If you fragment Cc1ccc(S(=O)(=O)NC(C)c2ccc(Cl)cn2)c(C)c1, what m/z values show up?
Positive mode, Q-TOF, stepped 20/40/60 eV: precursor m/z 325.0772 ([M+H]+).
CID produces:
**dominant [>30%]** 140.0268
**intermediate [5-30%]** 104.0506,105.0669,111.9956,325.0783
**minor [<5%]** 77.0395,186.0591
Collision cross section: 171.2
